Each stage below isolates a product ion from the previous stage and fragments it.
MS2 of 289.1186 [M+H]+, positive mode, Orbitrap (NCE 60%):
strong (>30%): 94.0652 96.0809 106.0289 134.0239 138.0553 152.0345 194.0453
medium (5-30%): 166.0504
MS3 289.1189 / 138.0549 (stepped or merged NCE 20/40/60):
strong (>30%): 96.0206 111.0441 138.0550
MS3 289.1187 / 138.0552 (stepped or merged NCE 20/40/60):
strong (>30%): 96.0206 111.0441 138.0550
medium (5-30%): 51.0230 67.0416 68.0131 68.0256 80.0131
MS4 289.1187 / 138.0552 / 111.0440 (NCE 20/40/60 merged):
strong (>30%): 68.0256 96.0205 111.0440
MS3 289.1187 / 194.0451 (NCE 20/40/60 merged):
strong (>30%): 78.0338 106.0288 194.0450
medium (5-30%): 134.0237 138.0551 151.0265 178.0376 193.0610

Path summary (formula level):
C15H17N2O4+, minus C8H9NO2 gives C7H8NO2+, minus CHN gives C6H7O2+
C15H17N2O4+, minus C6H9N gives C9H8NO4+
Empirical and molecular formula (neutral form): C15H16N2O4
Chemical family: Benzodiazepines / 1,4-benzodiazepines
Biosynthesis-based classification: Alkaloids > Anthranilic acid alkaloids
Compound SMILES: CC=C1CC2C(=O)Nc3cc(O)c(OC)cc3C(=O)N2C1
Any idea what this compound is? Oxotomaymycin
Has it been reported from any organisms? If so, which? Streptomyces achromogenes
